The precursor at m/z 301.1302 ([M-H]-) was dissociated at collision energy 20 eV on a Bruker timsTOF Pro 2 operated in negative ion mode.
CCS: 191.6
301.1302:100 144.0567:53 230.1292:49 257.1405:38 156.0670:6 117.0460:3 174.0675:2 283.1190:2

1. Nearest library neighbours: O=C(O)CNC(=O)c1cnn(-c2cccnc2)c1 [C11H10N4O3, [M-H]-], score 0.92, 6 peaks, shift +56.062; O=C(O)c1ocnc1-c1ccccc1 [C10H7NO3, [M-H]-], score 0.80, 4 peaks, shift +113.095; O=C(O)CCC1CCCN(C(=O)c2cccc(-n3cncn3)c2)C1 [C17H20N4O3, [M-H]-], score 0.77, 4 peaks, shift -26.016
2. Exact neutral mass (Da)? 302.1379
3. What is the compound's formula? C15H18N4O3
4. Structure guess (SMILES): CCC(C)C(NC(=O)c1cnn(-c2cccnc2)c1)C(=O)O
